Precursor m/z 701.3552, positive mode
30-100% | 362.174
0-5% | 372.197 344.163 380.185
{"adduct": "[2M+Na]+", "formula": "C21H25NO3", "precursor_ion": "C42H50N2NaO6+", "instrument": "Bruker timsTOF Pro 2", "collision_energy": "60 eV", "ccs": "269.8"}
